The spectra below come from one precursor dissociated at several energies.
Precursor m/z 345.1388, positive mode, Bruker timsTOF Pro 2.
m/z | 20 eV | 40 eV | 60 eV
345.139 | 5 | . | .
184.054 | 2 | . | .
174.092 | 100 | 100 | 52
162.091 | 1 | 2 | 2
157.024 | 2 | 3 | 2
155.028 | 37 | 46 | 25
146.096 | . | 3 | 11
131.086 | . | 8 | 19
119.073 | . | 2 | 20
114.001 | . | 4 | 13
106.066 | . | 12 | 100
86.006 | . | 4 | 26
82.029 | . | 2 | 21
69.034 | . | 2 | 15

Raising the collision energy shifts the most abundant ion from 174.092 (C11H12NO+) to 106.066 (C7H8N+).
Adduct: [M+H]+
Formula: C17H20N4O2S
Smiles: CNc1snc(C)c1C(=O)NCc1ccc(N2CCCC2=O)cc1
